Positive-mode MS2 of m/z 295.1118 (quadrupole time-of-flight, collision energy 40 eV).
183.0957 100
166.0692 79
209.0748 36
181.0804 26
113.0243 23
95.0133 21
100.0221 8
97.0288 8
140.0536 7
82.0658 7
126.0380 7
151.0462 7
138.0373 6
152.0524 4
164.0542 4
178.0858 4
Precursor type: [M+H]+. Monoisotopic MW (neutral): 294.1038. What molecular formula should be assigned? C14H18N2O3S. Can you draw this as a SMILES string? Cc1csc(C2CCN(C(=O)C3(C(=O)O)CC3)CC2)n1.
